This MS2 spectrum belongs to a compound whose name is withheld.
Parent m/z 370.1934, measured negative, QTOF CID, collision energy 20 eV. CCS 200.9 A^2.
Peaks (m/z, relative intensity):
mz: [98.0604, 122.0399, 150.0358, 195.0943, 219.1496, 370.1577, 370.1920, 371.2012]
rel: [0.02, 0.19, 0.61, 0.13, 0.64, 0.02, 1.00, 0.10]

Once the [M-H]- adduct is accounted for, M = 370.1934 + 1.0073 = 371.2007 Da.
Q: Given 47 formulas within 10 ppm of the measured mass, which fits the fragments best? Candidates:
C21H26FN3O2 -0.6 ppm, 94%
C14H23F2N9O +3.5 ppm, 94%
C18H27F2N3O3 -3.7 ppm, 94%
C17H22FN9 +6.6 ppm, 94%
C21H29N3OS -6.6 ppm, 94%
Fragment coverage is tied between C21H26FN3O2 and C17H22FN9; the assignment is C21H26FN3O2 (-0.6 ppm, RDBE 10).
Sub-formulas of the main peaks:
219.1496 C13H19N2O-, loss of C8H6FNO
195.0943 C10H12FN2O-, loss of C11H13NO
150.0358 C8H5FNO-, loss of C13H20N2O
122.0399 C7H5FN-, loss of C14H20N2O2
Rough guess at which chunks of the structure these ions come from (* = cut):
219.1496 *N(C)CC1(O)CCN(Cc2ccccc2)C1
195.0943 *CN(C)C(=O)NCc1cccc(F)c1
150.0358 *C(=O)NCc1cccc(F)c1
122.0399 *NCc1cccc(F)c1
Correct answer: OC1(CN(C)C(=O)NCc2cccc(F)c2)CCN(Cc2ccccc2)C1 with formula C21H26FN3O2
